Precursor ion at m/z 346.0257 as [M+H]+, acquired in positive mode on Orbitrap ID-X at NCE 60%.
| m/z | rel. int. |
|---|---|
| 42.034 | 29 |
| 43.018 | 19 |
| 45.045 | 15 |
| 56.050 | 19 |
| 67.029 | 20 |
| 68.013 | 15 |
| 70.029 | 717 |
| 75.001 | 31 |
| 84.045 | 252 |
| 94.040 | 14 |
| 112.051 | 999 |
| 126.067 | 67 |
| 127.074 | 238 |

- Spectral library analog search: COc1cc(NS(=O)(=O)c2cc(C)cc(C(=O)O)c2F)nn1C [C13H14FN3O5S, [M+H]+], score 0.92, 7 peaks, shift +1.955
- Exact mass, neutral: 345.0186
- Molecular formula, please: C12H12ClN3O5S
- Fragmentation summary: 126.067 C5H8N3O+, 112.051 C4H6N3O+
- Compound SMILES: COc1cc(NS(=O)(=O)c2ccc(C(=O)O)c(Cl)c2)nn1C
